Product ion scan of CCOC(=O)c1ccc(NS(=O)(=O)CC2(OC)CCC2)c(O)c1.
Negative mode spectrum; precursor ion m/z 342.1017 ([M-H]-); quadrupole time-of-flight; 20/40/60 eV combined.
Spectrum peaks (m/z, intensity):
63.9633 [68]  106.0301 [49]  107.0382 [74]  131.0168 [119]  150.0195 [46]  163.0433 [776]  179.0586 [101]  180.0665 [198]  310.0760 [469]  342.1022 [1000]
CCS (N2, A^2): 181.2
